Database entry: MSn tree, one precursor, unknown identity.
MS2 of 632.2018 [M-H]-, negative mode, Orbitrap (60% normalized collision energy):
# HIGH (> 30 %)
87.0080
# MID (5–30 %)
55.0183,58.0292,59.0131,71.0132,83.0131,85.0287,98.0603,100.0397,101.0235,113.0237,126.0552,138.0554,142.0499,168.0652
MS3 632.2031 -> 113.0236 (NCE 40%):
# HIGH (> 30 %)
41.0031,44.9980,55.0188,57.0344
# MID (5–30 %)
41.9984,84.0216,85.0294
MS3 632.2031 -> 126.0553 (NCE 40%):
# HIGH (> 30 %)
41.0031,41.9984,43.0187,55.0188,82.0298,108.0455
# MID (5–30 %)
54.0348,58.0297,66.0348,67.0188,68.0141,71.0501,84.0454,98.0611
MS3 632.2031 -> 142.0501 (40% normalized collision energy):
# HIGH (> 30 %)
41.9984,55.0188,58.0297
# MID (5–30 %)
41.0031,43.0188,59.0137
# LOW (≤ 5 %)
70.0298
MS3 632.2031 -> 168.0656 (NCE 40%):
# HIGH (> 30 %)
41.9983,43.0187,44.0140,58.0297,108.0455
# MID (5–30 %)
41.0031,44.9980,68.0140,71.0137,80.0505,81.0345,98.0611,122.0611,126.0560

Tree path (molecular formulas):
C23H38NO19- -(C18H33NO16)-> C5H5O3-
C23H38NO19- -(C17H30O17)-> C6H8NO2-
C23H38NO19- -(C17H30O16)-> C6H8NO3-
C23H38NO19- -(C15H28O16)-> C8H10NO3-
- Based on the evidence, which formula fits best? C23H39NO19
- What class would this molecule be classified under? Lipids and lipid-like molecules / Fatty Acyls
- What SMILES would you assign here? OC(=O)C1(OC2C(O)C(CO)OC(OC(C(O)CO)C(O)C(O)C=O)C2O)CC(O)C(NC(C)=O)C(C(O)C(O)CO)O1
- Annotated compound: 3'-Sialyllactose
